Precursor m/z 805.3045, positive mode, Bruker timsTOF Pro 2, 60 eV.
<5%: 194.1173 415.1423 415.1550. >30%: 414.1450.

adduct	[2M+Na]+
neutral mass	391.1566
formula	C19H25N3O4S
rdbe	9
groups	amide; carbamate; piperidine; pyrrolidine; thiophene
smiles	C12CN(C(=O)CC)CC1OC(=O)N2C1CCN(C(=O)c2ccc(C)s2)CC1
